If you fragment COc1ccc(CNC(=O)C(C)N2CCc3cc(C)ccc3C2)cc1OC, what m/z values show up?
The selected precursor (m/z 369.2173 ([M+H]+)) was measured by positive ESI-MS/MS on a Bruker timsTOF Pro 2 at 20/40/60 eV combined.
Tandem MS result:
[174.128]=100;[151.076]=53;[369.218]=30;[131.085]=11;[107.050]=7;[91.055]=5;[133.101]=4;[119.086]=4;[144.081]=4;[108.057]=3;[159.104]=3
